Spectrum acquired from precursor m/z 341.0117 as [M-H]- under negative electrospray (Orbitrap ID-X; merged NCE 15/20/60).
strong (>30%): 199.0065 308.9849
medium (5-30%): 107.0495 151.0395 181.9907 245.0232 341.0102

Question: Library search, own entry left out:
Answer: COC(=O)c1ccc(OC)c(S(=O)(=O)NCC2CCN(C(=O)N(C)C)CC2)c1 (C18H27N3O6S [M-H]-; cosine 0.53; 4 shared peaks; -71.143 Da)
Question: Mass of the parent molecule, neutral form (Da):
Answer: 342.0190
Question: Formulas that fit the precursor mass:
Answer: C12H11ClN4O4S (+0.1 ppm), C9H15Cl2F3N2O2S (+1.9 ppm), C12H4FN8O2P (+3.2 ppm); 68 CHNOPSFCl formulas within 5 ppm
Question: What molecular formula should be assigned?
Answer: C12H11ClN4O4S
Question: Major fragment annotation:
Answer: 308.9849 C11H6ClN4O3S-; 107.0495 C7H7O-
Question: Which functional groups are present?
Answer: ester; methoxy; sulfonamide; benzene ring; aryl chloride
Question: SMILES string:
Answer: COC(=O)c1ccccc1S(=O)(=O)NNc1ccc(Cl)nn1
